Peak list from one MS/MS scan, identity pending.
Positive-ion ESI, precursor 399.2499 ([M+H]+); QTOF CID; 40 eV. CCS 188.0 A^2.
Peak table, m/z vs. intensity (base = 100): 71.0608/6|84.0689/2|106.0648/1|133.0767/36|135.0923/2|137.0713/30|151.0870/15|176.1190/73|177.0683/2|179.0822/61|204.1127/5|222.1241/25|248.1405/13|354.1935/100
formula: C21H30N6O2
groups: amide, tertiary amine, aniline nitrogen, pyridine, piperazine, pyrimidine
smiles: Cc1nc(C)c(CCC(=O)N2CCN(c3ccc(CN(C)C)cn3)CC2)c(=O)[nH]1
